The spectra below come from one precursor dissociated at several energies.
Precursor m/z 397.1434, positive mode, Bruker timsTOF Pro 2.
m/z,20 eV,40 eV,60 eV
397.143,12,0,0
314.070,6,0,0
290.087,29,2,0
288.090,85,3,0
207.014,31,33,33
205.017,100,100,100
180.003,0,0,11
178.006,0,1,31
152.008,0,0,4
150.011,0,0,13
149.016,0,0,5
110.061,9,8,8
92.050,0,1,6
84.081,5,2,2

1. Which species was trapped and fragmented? [M+H]+
2. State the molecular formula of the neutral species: C21H21ClN4O2
3. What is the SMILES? Cc1ccc(OC2CCN(C(=O)c3c[nH]nc3-c3ccccc3Cl)CC2)nc1
